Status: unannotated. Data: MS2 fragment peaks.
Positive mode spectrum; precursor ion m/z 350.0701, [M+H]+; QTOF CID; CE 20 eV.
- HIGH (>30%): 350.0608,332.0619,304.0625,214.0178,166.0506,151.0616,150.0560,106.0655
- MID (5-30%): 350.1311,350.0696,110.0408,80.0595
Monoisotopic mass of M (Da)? 349.0620
Q: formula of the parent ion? C16H16NO6S+
Key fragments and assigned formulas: 214.0178 C8H8NO4S+, 150.0560 C8H8NO2+, 106.0655 C7H8N+
Q: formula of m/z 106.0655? C7H8N+
Formula: C16H15NO6S
Total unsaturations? 10
Which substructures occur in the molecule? carboxylic acid, aniline nitrogen, sulfonamide, benzene ring
SMILES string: O=C(O)Cc1cccc(NS(=O)(=O)c2cccc3c2OCCO3)c1
